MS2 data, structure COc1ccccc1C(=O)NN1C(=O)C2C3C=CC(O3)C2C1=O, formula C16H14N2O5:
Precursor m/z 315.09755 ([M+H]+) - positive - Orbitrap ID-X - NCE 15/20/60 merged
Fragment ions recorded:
peak_list = {247.07132: (17, "C12H11N2O4+"), 135.04371: (100, "C8H7O2+"), 105.04433: (4, "C6H5N2+"), 95.04878: (12, "C6H7O+"), 92.02546: (2, "C6H4O+"), 79.05383: (4, "C6H7+"), 77.03833: (3, "C6H5+")}
